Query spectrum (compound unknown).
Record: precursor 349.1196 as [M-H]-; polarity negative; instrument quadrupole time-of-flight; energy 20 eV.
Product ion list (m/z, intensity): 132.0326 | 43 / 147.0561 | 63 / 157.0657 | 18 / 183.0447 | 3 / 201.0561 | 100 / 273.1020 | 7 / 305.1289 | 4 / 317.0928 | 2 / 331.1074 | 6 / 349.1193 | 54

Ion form [M-H]-; neutral M computed as 349.1196 + 1.0073 = 350.1269.
There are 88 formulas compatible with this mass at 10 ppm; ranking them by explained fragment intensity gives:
C20H18N2O4 +0.6 ppm, 100%
C13H18N8O2S -1.3 ppm, 100%
C10H16F2N8O4 +1.8 ppm, 100%
C14H19N6O3P +3.6 ppm, 100%
Equal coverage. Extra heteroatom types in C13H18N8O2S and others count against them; C20H18N2O4 stands (+0.6 ppm, RDBE 13).
Main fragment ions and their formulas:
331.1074 C20H15N2O3-, loss of water (H2O)
305.1289 C19H17N2O2-, loss of carbon dioxide (CO2)
273.1020 C18H13N2O-, loss of C2H4O3
201.0561 C12H9O3-, loss of C8H8N2O
157.0657 C11H9O-, loss of C9H8N2O3
147.0561 C8H7N2O-, loss of C12H10O3
132.0326 C7H4N2O-, loss of C13H13O3
Identified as 2-{[(5-cyano-2-methoxyphenyl)carbamoyl]methyl}-2,3-dihydro-1H-indene-2-carboxylic acid (C20H18N2O4); SMILES: COc1ccc(C#N)cc1NC(=O)CC1(C(=O)O)Cc2ccccc2C1
